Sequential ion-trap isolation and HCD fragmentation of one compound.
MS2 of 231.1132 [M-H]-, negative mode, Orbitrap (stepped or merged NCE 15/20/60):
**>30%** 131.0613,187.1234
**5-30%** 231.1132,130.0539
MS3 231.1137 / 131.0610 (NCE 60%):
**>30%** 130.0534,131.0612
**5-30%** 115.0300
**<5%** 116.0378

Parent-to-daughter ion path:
C13H15N2O2-, minus C5H8O2 gives C8H7N2-
Assigned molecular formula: C13H16N2O2
Annotated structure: Cc1nc2ccccc2n1C(C(=O)O)C(C)C
